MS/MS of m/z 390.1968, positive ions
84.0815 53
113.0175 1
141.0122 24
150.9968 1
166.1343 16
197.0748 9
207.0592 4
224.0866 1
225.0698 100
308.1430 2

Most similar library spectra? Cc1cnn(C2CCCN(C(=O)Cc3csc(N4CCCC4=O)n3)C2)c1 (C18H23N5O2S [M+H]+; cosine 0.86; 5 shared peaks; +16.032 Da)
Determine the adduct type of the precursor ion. [M+H]+
Anyone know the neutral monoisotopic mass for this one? 389.1885
Which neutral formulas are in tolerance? C19H27N5O2S (+2.5 ppm), C18H29ClFN3O3 (+3.5 ppm), C11H32ClN9S2 (-4.0 ppm); 77 CHNOPSFCl formulas within 10 ppm
Based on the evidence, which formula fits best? C19H27N5O2S
Telltale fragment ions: 84.0815 = tetrahydropyridinium (piperidine type)
SMILES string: C1C(n2cc(C)cn2)CCCN1C(=O)Cc1csc(NC(=O)C(C)(C)C)n1
Instrument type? Bruker timsTOF Pro 2
CE: 40 eV
CCS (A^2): 195.0
